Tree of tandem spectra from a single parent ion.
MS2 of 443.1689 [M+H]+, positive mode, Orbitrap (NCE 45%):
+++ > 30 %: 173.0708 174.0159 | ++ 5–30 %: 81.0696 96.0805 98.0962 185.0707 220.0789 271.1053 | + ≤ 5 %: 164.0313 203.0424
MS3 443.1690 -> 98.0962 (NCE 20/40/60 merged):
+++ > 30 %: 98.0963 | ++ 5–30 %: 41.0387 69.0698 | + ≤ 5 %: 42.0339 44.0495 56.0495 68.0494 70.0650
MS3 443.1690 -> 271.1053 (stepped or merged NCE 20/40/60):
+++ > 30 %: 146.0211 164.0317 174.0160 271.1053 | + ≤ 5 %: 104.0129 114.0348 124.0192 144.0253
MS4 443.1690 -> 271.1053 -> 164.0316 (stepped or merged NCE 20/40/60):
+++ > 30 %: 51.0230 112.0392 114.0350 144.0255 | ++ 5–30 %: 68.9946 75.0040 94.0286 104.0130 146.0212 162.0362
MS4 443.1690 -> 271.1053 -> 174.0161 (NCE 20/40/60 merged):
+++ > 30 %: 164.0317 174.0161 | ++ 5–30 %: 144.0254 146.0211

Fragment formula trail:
C23H22F3N4O2+ -(C17H10F3N3O2)-> C6H12N+
C23H22F3N4O2+ -(C10H8N2O)-> C13H14F3N2O+ -(C6H11N)-> C7H3F3NO+
Formula: C23H21F3N4O2
Smiles: c1ccc(-c2ccc(=O)n(CC3CCN(C(=O)c4ccc(C(F)(F)F)nc4)CC3)n2)cc1
